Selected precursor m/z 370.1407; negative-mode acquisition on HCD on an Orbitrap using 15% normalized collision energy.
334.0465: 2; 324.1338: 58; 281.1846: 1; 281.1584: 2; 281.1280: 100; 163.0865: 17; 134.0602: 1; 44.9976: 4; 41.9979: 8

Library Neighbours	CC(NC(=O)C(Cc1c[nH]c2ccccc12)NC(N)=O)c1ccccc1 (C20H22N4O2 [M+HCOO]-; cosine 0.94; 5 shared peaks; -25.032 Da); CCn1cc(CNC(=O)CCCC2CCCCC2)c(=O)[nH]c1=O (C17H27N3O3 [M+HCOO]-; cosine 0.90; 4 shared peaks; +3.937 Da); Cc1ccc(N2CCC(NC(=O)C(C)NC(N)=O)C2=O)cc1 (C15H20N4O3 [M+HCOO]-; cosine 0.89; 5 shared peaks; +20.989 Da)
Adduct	[M+HCOO]-
Candidate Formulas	C10H20F5N3O3 (0.0 ppm), C18H19N3O3 (-0.4 ppm), C15H23ClF3NO (+1.4 ppm), C10H23N5O5S (+1.6 ppm), C13H19F4N3O2 (+3.6 ppm); 19 CHNOPSFCl formulas within 5 ppm
Formula	C18H19N3O3
Precursor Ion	C19H20N3O5-
Diagnostic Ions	41.9979 = cyanate
Smiles	CN(C)C(=O)c1cccc(NC(=O)NC2COc3ccccc32)c1
